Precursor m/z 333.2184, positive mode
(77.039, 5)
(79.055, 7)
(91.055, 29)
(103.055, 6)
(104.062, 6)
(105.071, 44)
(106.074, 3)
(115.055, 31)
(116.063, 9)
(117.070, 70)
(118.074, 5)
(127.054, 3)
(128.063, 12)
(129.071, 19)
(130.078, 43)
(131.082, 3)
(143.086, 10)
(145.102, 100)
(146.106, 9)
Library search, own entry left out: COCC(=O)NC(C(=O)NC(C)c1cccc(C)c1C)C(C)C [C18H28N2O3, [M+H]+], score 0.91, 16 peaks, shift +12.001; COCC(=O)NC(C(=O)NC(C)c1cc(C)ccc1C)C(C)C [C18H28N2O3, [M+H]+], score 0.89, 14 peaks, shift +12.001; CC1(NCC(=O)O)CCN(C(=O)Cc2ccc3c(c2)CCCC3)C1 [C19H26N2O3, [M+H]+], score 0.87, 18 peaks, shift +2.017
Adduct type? [M+H]+
Candidate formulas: C19H28N2O3 (+3.4 ppm), C14H26F2N6O (-7.5 ppm), C16H29F5O (-8.2 ppm); 19 CHNOPSFCl formulas within 10 ppm
Provide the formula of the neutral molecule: C19H28N2O3
Give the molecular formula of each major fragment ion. 145.102 C11H13+, 117.070 C9H9+, 105.071 C8H9+
What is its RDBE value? 7
Write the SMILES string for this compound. CN(CC(=O)O)CC1CN(Cc2ccc3c(c2)CCCC3)CCO1
Instrument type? Bruker timsTOF Pro 2
Collision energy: 60 eV
Collision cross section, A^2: 185.0
